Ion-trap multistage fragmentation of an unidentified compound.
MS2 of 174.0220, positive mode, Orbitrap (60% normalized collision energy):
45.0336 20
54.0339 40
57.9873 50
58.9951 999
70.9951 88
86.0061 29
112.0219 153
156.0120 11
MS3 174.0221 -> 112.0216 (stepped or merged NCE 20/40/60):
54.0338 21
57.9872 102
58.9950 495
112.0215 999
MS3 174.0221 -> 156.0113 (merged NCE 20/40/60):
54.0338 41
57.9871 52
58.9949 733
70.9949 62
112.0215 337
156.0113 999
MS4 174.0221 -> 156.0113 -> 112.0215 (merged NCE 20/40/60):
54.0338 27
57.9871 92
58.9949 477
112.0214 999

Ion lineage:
C6H8NO3S+ -(CH2O3)-> C5H6NS+
C6H8NO3S+ -(H2O)-> C6H6NO2S+ -(CO2)-> C5H6NS+
- Ion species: [M+H]+
- Which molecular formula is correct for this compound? C6H7NO3S
- What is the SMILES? s1c(C(=O)O)cnc1C(C)O
- Structure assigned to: 2-(1-hydroxyethyl)-1,3-thiazole-5-carboxylic acid
